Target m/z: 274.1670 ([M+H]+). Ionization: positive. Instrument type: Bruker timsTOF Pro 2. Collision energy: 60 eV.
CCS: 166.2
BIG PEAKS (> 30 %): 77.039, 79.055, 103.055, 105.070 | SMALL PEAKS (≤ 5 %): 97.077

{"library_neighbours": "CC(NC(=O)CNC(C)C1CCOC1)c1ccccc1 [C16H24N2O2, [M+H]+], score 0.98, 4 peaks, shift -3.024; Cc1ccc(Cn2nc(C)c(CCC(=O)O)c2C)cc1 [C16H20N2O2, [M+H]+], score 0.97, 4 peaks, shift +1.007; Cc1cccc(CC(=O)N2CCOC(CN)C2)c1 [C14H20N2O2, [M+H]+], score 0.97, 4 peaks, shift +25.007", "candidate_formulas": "C11H20FN5O2 (-1.4 ppm), C6H21ClFN9 (+1.7 ppm), C14H19N5O (+2.8 ppm), C12H24N3O2P (-3.3 ppm), C11H23N5OS (-9.5 ppm); 10 CHNOPSFCl formulas within 10 ppm", "formula": "C14H19N5O", "diagnostic_ions": "77.039 = phenyl", "smiles": "CC(c1ccccc1)N(C)Cc1cn(CC(N)=O)nn1"}
